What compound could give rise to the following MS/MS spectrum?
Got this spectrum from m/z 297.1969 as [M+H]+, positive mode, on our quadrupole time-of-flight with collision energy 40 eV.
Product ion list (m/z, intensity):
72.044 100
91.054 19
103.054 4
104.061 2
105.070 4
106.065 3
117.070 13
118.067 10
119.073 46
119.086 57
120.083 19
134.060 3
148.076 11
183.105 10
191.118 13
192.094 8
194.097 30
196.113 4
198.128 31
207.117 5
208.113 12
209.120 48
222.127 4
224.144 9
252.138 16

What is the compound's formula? C19H24N2O
Structural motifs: amide, aniline nitrogen, benzene ring
Resolved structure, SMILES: c1(C)ccc(C(=O)N(C)C)cc1NCCc1ccc(C)cc1
Common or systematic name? N,N,4-trimethyl-3-{[2-(4-methylphenyl)ethyl]amino}benzamide
